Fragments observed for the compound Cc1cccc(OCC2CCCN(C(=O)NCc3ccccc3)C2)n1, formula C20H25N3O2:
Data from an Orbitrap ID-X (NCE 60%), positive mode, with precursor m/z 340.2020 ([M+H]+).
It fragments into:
strong (>30%): 44.0493 [C2H6N+] 98.0960 [C6H12N+]
medium (5-30%): 69.0695 [C5H9+] 91.0538 [C7H7+]
weak (<5%): 56.0492 [C3H6N+] 70.0647 [C4H8N+] 81.0694 [C6H9+]
